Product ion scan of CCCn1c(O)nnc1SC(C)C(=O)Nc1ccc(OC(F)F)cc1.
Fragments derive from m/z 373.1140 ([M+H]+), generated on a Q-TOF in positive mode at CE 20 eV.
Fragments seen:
**+++ (over 30%)** 214.0650 [C8H12N3O2S+]
**++ (5 to 30%)** 186.0704, 373.1152 [C15H19F2N4O3S+]
**+ (up to 5%)** 144.0229 [C4H6N3OS+], 172.0178 [C5H6N3O2S+]
CCS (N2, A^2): 190.3
